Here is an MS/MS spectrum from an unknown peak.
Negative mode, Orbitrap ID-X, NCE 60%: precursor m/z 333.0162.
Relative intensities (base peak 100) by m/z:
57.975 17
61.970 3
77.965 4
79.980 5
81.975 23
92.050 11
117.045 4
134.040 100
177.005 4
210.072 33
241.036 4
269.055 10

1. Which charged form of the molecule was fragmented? [M-H]-
2. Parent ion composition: C15H10FN2O2S2-
3. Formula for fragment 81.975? C3NS-
4. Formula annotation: C15H11FN2O2S2
5. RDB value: 11
6. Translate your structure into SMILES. S(N)(=O)(=O)c1ccc(-c2sncc2-c2ccc(F)cc2)cc1
